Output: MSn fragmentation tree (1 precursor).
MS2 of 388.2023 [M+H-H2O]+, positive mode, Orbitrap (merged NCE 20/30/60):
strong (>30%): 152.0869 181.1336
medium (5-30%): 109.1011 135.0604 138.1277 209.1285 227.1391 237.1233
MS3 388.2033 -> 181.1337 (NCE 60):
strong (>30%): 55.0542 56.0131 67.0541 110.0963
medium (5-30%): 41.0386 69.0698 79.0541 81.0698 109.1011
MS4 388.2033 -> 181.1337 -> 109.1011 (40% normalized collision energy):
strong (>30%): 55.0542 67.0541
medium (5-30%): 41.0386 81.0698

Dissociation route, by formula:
C21H27FN3O3+ -(C11H10FNO2)-> C10H17N2O+ -(C2H4N2O)-> C8H13+
{"formula": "C21H28FN3O4", "smiles": "CC1CC(C)CC2(C1)NC(=O)N(CC(=O)NC(C)C(O)c1ccc(F)cc1)C2=O"}
